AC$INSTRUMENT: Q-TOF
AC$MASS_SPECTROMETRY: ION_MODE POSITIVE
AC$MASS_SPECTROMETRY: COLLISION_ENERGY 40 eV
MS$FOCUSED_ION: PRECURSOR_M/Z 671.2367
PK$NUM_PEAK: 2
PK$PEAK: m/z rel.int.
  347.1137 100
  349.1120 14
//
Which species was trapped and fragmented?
[2M+Na]+
Monoisotopic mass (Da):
324.1241
Neutral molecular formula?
C16H21ClN2O3
Count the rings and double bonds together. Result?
7
